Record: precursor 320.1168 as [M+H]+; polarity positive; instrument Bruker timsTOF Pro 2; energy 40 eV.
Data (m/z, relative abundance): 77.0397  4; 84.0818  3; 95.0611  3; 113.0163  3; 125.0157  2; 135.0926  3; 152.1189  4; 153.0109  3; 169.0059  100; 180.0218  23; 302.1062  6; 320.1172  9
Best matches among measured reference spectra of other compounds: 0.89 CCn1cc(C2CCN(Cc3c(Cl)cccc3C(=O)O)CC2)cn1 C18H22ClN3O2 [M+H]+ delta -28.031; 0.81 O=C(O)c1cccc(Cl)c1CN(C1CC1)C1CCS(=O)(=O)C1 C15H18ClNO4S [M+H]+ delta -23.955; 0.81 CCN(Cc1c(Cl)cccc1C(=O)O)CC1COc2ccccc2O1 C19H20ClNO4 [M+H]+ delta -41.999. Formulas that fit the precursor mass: C16H18ClN3O2 (+2.4 ppm), C12H16F3N5S (+5.2 ppm), C11H18ClF4N3O (+6.5 ppm), C12H22N3O3PS (-7.6 ppm); 54 CHNOPSFCl formulas within 10 ppm. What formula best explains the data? C16H18ClN3O2. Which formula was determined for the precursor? C16H19ClN3O2+. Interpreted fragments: 302.1062 C16H17ClN3O+; 180.0218 C9H7ClNO+; 169.0059 C8H6ClO2+; 153.0109 C8H6ClO+; 152.1189 C8H14N3+; 135.0926 C8H11N2+; 95.0611 C5H7N2+; 77.0397 C6H5+. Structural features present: carboxylic acid, tertiary amine, benzene ring, piperidine, pyrazole, aryl chloride. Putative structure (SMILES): c1(CN2CCC(c3cn[nH]c3)CC2)c(Cl)cccc1C(=O)O.
